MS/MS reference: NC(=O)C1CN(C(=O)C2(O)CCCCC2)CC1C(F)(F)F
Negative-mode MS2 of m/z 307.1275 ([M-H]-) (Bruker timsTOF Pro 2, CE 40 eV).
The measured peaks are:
{"ions": {"66.0345": 2, "92.0140": 2, "97.0657": 10, "106.0291": 2, "106.0323": 3, "106.0644": 3, "112.0182": 9, "121.0401": 100, "122.0232": 13, "124.0197": 3, "141.0479": 2, "142.0868": 42, "268.1215": 3}}
Collision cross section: 162.8
